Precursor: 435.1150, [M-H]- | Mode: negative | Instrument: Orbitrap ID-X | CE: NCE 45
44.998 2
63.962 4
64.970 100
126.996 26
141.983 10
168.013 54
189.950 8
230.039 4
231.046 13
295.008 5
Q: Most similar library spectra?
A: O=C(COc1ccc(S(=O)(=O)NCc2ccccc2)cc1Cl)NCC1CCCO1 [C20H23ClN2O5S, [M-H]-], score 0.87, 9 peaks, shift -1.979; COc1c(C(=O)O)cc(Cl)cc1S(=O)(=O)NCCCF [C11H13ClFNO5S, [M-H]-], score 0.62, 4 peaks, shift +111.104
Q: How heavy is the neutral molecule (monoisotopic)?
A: 436.1224
Q: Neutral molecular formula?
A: C21H25ClN2O4S
Q: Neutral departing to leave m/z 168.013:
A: C14H18ClNO2
Q: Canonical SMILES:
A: O=C(COc1ccc(S(=O)(=O)NCc2ccccc2)cc1Cl)N1CCCCCC1
